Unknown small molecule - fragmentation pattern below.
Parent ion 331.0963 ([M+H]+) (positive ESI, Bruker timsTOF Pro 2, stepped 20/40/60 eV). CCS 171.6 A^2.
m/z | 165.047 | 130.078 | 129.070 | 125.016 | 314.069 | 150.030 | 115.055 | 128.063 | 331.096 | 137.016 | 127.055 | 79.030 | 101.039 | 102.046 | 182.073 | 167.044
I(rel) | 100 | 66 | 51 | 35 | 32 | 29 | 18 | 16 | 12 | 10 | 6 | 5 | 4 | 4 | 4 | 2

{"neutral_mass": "330.0884", "precursor_ion": "C16H16ClN4O2+", "fragments": "314.069 C16H13ClN3O2+; 165.047 C10H10Cl+; 150.030 C6H4N3O2+; 130.078 C10H10+; 129.070 C10H9+; 128.063 C10H8+; 125.016 C7H6Cl+; 115.055 C9H7+", "neutral_losses": "H3N (ammonia) to 314.069", "diagnostic_ions": "125.016 = chlorobenzyl", "formula": "C16H15ClN4O2", "groups": "amide; benzene ring; aryl chloride", "name": "N2-{[1-(2-chlorophenyl)cyclopropyl]methyl}pyrazine-2,3-dicarboxamide", "smiles": "NC(=O)c1nccnc1C(=O)NCC1(c2ccccc2Cl)CC1"}
